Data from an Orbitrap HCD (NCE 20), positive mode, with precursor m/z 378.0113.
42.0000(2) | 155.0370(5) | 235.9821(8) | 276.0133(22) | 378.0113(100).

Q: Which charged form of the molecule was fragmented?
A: [M+H]+
Q: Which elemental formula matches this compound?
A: C15H13BrClN5
Q: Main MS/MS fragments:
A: 276.0133 C12H11BrN3+, 235.9821 C9H7BrN3+, 155.0370 C7H8ClN2+
Q: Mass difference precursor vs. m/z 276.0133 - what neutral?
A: C3H3ClN2
Q: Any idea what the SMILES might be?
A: Clc1cnn(CC2CN(c3ncc4cc(Br)ccc4n3)C2)c1
